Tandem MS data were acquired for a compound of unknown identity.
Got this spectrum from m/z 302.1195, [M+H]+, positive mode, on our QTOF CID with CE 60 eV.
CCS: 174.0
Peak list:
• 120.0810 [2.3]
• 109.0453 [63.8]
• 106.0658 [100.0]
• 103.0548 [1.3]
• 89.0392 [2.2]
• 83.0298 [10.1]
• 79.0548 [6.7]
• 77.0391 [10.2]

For [M+H]+ the neutral molecule weighs 302.1195 - 1.0073 = 301.1122.
Of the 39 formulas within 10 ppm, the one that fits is C17H16FNO3 (+2.7 ppm, RDBE 10).
Candidate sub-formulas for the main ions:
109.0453 C7H6F+, loss of C10H11NO3; fluorobenzyl
79.0548 C6H7+, loss of C11H10FNO3
77.0391 C6H5+, loss of C11H12FNO3; phenyl
Fragment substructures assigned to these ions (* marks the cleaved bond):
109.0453 *Cc1ccc(F)cc1
The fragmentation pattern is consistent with O=C(O)CCc1ccc(NC(=O)Cc2ccc(F)cc2)cc1, formula C17H16FNO3.
